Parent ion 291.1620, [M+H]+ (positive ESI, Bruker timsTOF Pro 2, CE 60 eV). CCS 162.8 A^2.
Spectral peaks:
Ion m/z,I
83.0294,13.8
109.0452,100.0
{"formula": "C15H19FN4O", "precursor_ion": "C15H20FN4O+", "smiles": "CN(C)c1noc(CN(Cc2ccccc2F)C2CC2)n1"}
